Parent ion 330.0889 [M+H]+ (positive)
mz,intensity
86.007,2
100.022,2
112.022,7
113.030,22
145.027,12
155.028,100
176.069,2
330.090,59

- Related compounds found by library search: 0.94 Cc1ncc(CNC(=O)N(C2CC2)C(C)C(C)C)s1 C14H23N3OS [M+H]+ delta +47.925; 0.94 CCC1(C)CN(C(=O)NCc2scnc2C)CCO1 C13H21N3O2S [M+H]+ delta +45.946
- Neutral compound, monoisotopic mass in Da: 329.0810
- Formulas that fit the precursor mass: C14H14F3N3OS (+2.0 ppm), C11H18F3N3OS2 (-8.3 ppm), C9H17FN3O7P (+8.5 ppm); 71 CHNOPSFCl formulas within 10 ppm
- Deduce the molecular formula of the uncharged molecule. C14H14F3N3OS
- Which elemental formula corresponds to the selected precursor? C14H15F3N3OS+
- Structure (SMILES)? Cc1ncsc1CNC(=O)N(C)Cc1cc(F)c(F)c(F)c1
- Instrument: Bruker timsTOF Pro 2
- Which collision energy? stepped 20/40/60 eV
- CCS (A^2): 172.3
